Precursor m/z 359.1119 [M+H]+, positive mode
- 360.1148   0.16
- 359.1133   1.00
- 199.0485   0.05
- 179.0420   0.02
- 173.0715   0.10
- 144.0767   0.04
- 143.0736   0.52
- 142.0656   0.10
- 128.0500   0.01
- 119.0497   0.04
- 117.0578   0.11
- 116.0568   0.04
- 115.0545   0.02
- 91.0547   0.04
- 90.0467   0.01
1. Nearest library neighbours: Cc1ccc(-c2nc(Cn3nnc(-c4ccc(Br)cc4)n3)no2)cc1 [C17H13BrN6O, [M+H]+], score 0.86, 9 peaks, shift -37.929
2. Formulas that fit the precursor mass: C18H13F3N4O (+1.3 ppm), C10H17F3N6O3S (+3.2 ppm), C14H18N2O9 (+9.5 ppm); 112 CHNOPSFCl formulas within 10 ppm
3. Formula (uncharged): C18H13F3N4O
4. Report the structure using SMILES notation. Cc1ccc(-c2nc(Cn3c(C(F)(F)F)nc4ccccc43)no2)cc1
5. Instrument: Bruker timsTOF Pro 2
6. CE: stepped 20/40/60 eV
7. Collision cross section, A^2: 179.2
